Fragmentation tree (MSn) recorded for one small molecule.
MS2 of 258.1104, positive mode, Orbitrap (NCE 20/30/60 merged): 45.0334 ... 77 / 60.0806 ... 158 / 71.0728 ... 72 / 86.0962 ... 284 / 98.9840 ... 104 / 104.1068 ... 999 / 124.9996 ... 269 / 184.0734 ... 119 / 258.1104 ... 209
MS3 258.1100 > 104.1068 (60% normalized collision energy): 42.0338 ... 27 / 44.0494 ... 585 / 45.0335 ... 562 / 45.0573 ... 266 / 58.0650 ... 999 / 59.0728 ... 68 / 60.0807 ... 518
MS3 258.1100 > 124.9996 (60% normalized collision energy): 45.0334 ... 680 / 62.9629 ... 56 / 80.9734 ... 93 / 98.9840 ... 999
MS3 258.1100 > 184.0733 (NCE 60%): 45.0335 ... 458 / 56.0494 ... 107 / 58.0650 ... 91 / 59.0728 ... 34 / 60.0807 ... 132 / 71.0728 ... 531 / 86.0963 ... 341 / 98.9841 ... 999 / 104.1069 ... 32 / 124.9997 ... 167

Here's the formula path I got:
C8H21NO6P+ -(C3H7O5P)-> C5H14NO+
C8H21NO6P+ -(C6H15NO2)-> C2H6O4P+
C8H21NO6P+ -(C3H6O2)-> C5H15NO4P+
Q: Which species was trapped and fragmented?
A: [M]+
Q: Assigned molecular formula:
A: C8H21NO6P+
Q: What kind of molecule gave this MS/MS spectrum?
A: Glycerophosphocholines
Q: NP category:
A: Fatty acids / Glycerophospholipids
Q: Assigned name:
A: Choline Alfoscerate
Q: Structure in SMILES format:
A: C[N+](C)(C)CCOP(=O)(O)OCC(O)CO
Q: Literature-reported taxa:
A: Homo sapiens, Caenorhabditis elegans
